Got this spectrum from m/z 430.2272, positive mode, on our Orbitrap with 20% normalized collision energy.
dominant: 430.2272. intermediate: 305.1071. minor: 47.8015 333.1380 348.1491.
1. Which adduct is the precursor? [M+H]+
2. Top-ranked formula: C22H31N5O2S
3. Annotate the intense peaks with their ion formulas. 348.1491 C16H22N5O2S+
4. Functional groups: sulfone, tertiary amine, benzene ring, piperazine, pyrimidine
5. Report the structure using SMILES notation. Cc1ccc(S(=O)(=O)c2cnc(N3CCN(C4CCCCC4)CC3)nc2N)cc1C
6. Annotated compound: 2-(4-CYCLOHEXYLPIPERAZIN-1-YL)-5-(3,4-DIMETHYLBENZENESULFONYL)PYRIMIDIN-4-AMINE
